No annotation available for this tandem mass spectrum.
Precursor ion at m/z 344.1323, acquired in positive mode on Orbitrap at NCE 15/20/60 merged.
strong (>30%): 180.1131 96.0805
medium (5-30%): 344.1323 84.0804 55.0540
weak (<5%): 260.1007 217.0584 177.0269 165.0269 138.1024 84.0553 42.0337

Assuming [M+H]+, what neutral mass results? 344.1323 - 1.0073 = 343.1250 Da.
Even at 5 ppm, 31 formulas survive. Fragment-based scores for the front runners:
C12H21N7OS2 +0.4 ppm, 100%
C9H17ClF3N9 +0.8 ppm, 100%
C14H16F3N5O2 -1.7 ppm, 100%
C11H17N7O6 +2.9 ppm, 100%
C15H20F2N3O2P -3.2 ppm, 100%
C14H16F3N5O2 and C11H17N7O6 explain the fragments about equally well. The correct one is C14H16F3N5O2 (-1.7 ppm, RDBE 8).
Sub-formulas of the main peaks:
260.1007 C11H13F3N3O+, loss of C3H4N2O
180.1131 C9H14N3O+, loss of C5H3F3N2O
96.0805 C6H10N+, loss of C8H7F3N4O2
84.0804 C5H10N+, loss of C9H7F3N4O2; tetrahydropyridinium (piperidine type)
55.0540 C4H7+, loss of C10H10F3N5O2
Substructure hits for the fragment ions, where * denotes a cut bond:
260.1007 *CN1CCC(Oc2nccc(C(F)(F)F)n2)CC1
180.1131 *C1CCN(Cc2noc(C)n2)CC1
96.0805 *CN1CCC(*)CC1
84.0804 *C1CCN(*)CC1
Assigned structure Cc1nc(CN2CCC(Oc3nccc(C(F)(F)F)n3)CC2)no1; molecular formula C14H16F3N5O2.
